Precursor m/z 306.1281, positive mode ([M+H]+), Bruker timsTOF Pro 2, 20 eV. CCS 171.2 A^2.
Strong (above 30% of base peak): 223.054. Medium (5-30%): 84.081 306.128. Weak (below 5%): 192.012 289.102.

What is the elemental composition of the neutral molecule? C15H19N3O2S. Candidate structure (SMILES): CN(C1(CN)CCC1)S(=O)(=O)c1cccc2cnccc12.
